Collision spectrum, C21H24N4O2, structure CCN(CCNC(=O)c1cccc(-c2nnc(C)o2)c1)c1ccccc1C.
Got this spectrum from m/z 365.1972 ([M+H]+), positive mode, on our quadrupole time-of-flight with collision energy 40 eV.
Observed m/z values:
strong (>30%): 146.024 187.051 [C10H7N2O2+] 230.093 [C12H12N3O2+]
medium (5-30%): 118.029 [C7H4NO+] 159.056 [C9H7N2O+] 189.066 [C10H9N2O2+]
weak (<5%): 90.034 [C6H4N+] 136.113 [C9H14N+] 147.068 174.055
CCS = 197.2
